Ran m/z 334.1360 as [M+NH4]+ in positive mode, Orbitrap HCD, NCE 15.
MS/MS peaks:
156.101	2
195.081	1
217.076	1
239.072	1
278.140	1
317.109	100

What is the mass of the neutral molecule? 316.1023
Possible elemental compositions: C17H14F2N2O2 (-0.5 ppm), C11H24O6S2 (+2.4 ppm), C20H13FN2O (+3.1 ppm), C12H12N8O3 (-3.4 ppm), C14H15F3N2O3 (-4.1 ppm); 33 CHNOPSFCl formulas within 5 ppm
Which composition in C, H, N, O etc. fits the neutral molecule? C17H14F2N2O2
Give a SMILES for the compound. CC(=O)N1CCc2ccc(NC(=O)c3c(F)cccc3F)cc21
